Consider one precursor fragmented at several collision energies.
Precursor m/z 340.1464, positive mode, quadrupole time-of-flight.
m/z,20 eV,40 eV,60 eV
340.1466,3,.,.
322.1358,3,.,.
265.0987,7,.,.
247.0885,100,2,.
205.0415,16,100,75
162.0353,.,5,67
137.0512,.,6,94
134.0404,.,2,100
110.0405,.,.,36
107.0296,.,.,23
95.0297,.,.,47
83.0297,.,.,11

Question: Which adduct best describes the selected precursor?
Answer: [M+H]+
Question: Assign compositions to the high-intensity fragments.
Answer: 247.0885 C13H12FN2O2+; 205.0415 C10H6FN2O2+; 162.0353 C9H5FNO+; 95.0297 C6H4F+
Question: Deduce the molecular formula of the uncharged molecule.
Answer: C19H18FN3O2
Question: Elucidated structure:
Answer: CC(C)n1[nH]c(-c2ccc(F)cc2)c(C(=O)Nc2ccccc2)c1=O
